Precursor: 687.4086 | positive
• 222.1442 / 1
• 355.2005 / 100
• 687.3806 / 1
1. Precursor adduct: [2M+Na]+
2. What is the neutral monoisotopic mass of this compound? 332.2100
3. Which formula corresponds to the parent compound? C19H28N2O3
4. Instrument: Bruker timsTOF Pro 2
5. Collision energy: stepped 20/40/60 eV
6. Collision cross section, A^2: 273.1
